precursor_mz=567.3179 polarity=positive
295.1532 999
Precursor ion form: [2M+Na]+. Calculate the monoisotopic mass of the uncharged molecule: 272.1637. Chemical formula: C15H20N4O. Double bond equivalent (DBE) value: 8. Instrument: Bruker timsTOF Pro 2. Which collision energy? stepped 20/40/60 eV. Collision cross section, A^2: 246.1.
